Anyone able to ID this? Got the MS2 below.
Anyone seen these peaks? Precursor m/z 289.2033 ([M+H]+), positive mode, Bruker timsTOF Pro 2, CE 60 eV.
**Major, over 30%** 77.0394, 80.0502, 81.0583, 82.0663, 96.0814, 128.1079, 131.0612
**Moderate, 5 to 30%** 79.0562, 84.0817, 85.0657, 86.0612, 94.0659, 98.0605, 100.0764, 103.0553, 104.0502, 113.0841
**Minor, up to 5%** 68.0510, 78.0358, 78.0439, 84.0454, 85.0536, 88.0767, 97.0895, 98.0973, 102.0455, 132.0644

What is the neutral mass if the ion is [M+H]+? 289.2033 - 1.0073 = 288.1960 Da.
Within 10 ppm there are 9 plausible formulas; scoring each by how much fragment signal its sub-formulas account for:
C13H25FN4O2 -0.5 ppm, 73%
C14H29N2O2P -2.2 ppm, 72%
C16H24N4O +3.5 ppm, 98%
We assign C16H24N4O, which fits the MS/MS peaks best (+3.5 ppm; RDBE = 7).
Peak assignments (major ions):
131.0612 C8H7N2+, loss of C8H18N2O
128.1079 C7H14NO+, loss of C9H11N3
96.0814 C6H10N+, loss of C10H15N3O
94.0659 C6H8N+, loss of C10H17N3O
84.0817 C5H10N+, loss of C11H15N3O
82.0663 C5H8N+, loss of C11H17N3O
81.0583 C5H7N+, loss of C11H18N3O
80.0502 C5H6N+, loss of C11H19N3O
77.0394 C6H5+, loss of C10H20N4O; phenyl
Cleavage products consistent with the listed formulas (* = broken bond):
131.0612 *Cc1ccc2cn[nH]c2c1
128.1079 *CC1CC(OC)CN1C
96.0814 *CC1CC(*)CN1C
94.0659 *CC1CC(*)CN1C
Formula C16H24N4O - structure COC1CC(CN(C)Cc2ccc3cn[nH]c3c2)N(C)C1.
